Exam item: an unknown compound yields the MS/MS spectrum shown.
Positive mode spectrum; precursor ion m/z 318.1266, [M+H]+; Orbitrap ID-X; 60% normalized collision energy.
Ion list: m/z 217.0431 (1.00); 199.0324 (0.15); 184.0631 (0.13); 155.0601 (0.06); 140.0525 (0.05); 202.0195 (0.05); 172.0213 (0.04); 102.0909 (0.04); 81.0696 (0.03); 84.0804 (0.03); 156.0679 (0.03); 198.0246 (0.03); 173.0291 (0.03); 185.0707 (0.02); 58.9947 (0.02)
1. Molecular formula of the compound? C16H19N3O2S
2. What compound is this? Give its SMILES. Cc1ccc(-c2ncccc2NC(=O)N2CCCC2CO)s1
